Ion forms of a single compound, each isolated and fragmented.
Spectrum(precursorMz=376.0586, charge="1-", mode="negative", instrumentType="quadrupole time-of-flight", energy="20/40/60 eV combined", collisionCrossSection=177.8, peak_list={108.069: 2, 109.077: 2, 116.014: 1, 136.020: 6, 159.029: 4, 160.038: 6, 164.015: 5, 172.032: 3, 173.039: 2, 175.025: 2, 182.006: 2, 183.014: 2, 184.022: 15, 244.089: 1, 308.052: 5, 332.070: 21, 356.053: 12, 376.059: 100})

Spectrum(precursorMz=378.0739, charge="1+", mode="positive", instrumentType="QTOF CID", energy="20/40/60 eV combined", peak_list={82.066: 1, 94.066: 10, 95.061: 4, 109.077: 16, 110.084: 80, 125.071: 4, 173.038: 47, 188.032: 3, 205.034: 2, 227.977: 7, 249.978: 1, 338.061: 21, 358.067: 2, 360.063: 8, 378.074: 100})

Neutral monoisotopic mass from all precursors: 377.0659 from 376.0586 as [M-H]-, 377.0666 from 378.0739 as [M+H]+.
FORMULA: C14H14F3N3O4S
FRAGMENTS: from the [M+H]+ precursor, 360.063 C14H13F3N3O3S+, 338.061 C14H13FN3O4S+, 110.084 C6H10N2+, 109.077 C6H9N2+, 94.066 C6H8N+
SMILES: Cc1nn(C)c(C)c1S(=O)(=O)Nc1ccc(C(=O)O)c(C(F)(F)F)c1
